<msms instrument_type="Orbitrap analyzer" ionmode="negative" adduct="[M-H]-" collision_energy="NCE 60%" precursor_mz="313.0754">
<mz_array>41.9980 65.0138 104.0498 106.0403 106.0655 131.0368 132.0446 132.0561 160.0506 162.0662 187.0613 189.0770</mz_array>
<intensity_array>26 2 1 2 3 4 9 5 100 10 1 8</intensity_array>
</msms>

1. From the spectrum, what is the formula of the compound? C15H14N4O2S
2. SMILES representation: c12c(nc3cc[nH]n3c1=O)CCN(C(=O)Cc1cccs1)C2
